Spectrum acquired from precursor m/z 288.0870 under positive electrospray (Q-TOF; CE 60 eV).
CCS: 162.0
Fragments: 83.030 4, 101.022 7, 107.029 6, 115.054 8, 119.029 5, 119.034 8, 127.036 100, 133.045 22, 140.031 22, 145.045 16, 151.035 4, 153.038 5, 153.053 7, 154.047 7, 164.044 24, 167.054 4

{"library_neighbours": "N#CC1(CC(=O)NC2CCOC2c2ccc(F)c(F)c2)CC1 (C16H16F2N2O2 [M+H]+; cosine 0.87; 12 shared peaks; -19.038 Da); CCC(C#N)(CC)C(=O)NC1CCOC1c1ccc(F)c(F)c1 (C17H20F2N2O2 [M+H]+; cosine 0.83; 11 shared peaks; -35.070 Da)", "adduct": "[M+H]+", "formula": "C13H15F2NO2S", "fragments": "164.044 C10H6F2+; 154.047 C8H6F2N+; 145.045 C10H6F+; 140.031 C7H4F2N+; 127.036 C7H5F2+", "smiles": "CSCC(=O)NC1CCOC1c1ccc(F)c(F)c1", "name": "rac-N-[(2R,3S)-2-(3,4-difluorophenyl)oxolan-3-yl]-2-(methylsulfanyl)acetamide"}
